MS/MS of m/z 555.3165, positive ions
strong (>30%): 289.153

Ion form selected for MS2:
[2M+Na]+
Provide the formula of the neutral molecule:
C14H22N2O3
Annotated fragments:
289.153 C14H22N2NaO3+
MS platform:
Bruker timsTOF Pro 2
Collision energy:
40 eV
CCS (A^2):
245.5
